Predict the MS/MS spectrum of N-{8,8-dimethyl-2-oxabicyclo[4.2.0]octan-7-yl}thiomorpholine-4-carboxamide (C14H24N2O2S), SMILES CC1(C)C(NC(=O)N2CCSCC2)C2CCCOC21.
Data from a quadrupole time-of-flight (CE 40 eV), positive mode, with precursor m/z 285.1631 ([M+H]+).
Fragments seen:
Minor (0-5%):
79.054 [C6H7+], 87.027 [C4H7S+], 91.055 [C7H7+], 95.086 [C7H11+], 121.103 [C9H13+]
Intermediate (5-30%):
76.022 [C2H6NS+], 93.071 [C7H9+], 97.066 [C6H9O+], 130.033 [C5H8NOS+], 139.112 [C9H15O+]
Dominant (30-100%):
104.053 [C4H10NS+]
CCS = 165.8
